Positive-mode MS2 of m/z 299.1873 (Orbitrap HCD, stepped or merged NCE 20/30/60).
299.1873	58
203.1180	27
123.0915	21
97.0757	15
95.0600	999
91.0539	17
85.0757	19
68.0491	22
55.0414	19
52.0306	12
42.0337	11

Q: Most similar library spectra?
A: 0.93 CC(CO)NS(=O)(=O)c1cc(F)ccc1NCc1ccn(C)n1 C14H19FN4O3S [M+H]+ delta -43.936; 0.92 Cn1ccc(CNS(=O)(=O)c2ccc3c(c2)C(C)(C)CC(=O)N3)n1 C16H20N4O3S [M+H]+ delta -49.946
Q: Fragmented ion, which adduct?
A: [M+H]+
Q: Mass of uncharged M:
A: 298.1794
Q: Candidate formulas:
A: C9H24ClFN8 (+1.3 ppm), C17H22N4O (+2.2 ppm), C15H27N2O2P (-3.3 ppm), C17H30S2 (+3.8 ppm), C9H26N6O3S (+4.4 ppm); 8 CHNOPSFCl formulas within 5 ppm
Q: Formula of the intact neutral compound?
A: C17H22N4O
Q: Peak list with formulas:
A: 95.0600 C5H7N2+
Q: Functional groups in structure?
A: amide; tertiary amine; benzene ring; piperazine; pyrazole
Q: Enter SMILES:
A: Cn1nccc1CN1CCN(C(=O)Cc2ccccc2)CC1
